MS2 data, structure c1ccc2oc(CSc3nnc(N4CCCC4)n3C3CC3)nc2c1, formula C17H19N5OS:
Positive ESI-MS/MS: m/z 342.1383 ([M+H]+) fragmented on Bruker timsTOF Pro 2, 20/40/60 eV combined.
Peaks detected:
77.0393 5
104.0500 8
110.0711 11
132.0449 29
140.0163 17
167.0391 6
168.0472 23
169.0541 13
182.0626 10
209.0862 4
210.0936 7
342.1396 100
